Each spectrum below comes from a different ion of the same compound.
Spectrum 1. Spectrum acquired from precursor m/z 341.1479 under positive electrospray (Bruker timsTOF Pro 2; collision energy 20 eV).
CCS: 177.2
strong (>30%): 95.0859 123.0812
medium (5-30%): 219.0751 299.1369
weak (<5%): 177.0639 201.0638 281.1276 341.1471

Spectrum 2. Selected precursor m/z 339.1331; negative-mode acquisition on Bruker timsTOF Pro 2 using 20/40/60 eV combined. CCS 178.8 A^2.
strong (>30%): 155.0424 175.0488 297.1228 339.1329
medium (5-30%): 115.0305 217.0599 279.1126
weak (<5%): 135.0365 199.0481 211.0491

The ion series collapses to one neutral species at 340.1406 from 341.1479 as [M+H]+; 340.1404 from 339.1331 as [M-H]-.
State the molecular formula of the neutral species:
C17H19F3N2O2
MS2 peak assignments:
from the [M+H]+ precursor, 299.1369 C15H18F3N2O+; 219.0751 C9H10F3N2O+; 95.0859 C7H11+
Putative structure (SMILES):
CC(=O)Nc1ccc(C(F)(F)F)cc1NC(=O)C1CC2CCC1C2
